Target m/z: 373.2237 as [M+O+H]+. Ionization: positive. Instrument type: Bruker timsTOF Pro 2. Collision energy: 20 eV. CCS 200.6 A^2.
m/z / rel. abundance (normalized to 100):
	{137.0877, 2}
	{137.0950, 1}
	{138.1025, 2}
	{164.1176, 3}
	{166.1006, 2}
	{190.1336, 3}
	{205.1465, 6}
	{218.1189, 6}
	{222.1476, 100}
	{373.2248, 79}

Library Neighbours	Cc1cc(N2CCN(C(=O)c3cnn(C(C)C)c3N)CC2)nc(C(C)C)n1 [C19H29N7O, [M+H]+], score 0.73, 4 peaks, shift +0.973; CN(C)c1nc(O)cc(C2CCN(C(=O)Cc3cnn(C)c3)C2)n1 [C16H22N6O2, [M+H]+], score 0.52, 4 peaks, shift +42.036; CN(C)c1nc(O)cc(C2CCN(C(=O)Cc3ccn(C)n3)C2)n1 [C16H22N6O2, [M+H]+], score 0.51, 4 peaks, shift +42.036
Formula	C20H28N4O2
Precursor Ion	C20H29N4O3+
Fragments	222.1476 C13H20NO2+, 218.1189 C13H16NO2+, 205.1465 C11H17N4+
Smiles	COc1cc(CN2CCC(Nc3cc(CC)nc(C)n3)C2)cc(OC)c1
